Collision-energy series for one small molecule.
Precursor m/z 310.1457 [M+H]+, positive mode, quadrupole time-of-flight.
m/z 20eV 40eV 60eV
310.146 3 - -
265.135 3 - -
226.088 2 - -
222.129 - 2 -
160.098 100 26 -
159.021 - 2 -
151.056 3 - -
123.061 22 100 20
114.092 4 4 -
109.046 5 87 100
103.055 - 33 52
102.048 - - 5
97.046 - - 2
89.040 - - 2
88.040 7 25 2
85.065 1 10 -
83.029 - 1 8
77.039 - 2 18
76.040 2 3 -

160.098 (C7H14NO3+) rules the low-energy spectrum, and 109.046 (C7H6F+) rules the high-energy one.
Q: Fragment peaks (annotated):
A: 160.098 C7H14NO3+; 123.061 C8H8F+; 109.046 C7H6F+; 88.040 C3H6NO2+; 77.039 C6H5+
Q: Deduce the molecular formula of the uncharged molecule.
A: C16H20FNO4
Q: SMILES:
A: O=C(O)CN(C(=O)CCc1ccc(F)cc1)C1CCOCC1
